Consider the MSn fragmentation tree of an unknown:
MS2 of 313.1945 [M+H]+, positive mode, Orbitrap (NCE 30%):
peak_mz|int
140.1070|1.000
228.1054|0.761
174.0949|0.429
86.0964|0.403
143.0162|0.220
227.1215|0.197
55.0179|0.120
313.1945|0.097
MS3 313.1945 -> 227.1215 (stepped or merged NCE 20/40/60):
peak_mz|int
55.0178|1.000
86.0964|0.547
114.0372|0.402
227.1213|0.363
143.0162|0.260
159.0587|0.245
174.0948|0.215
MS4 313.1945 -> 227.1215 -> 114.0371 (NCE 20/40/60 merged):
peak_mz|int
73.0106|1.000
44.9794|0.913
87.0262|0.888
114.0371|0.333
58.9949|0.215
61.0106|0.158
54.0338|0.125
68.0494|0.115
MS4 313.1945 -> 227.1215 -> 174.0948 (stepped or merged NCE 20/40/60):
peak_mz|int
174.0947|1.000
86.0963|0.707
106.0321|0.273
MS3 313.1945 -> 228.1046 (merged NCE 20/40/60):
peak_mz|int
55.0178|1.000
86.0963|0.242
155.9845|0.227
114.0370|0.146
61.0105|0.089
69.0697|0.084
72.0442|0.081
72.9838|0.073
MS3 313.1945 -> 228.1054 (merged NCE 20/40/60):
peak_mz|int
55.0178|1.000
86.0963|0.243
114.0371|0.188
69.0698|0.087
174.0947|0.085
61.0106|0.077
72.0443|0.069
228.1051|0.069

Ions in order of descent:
C16H29N2O2S+ -(C5H10O)-> C11H19N2OS+ -(C6H11NO)-> C5H8NS+
C16H29N2O2S+ -(C5H10O)-> C11H19N2OS+ -(C3H3N)-> C8H16NOS+
C16H29N2O2S+ -(C5H11N)-> C11H18NO2S+
C16H29N2O2S+ -(C5H11N)-> C11H18NO2S+
1. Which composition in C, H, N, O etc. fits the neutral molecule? C16H28N2O2S
2. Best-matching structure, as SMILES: O=C(CCSCCC(=O)NC1CCCC1)NC1CCCC1
